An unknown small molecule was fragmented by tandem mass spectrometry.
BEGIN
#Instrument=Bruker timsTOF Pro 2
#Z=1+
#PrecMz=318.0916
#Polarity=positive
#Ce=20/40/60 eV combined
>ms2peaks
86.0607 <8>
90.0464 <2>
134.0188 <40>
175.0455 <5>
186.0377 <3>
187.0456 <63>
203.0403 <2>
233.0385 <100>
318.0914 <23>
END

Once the [M+H]+ adduct is accounted for, M = 318.0916 - 1.0073 = 317.0843 Da.
formula_candidates=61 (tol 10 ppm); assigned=C15H15N3O3S; error=+2.9 ppm; rdbe=10
The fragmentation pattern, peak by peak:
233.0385 C11H9N2O2S+, loss of C4H7NO
187.0456 C11H9NS+, loss of C4H7N2O3
186.0377 C11H8NS+, loss of C4H8N2O3
175.0455 C10H9NS+, loss of C5H7N2O3
86.0607 C4H8NO+, loss of C11H8N2O2S
What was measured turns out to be O=C1CCCN1CCc1nc(-c2ccc([N+](=O)[O-])cc2)cs1, i.e. C15H15N3O3S.
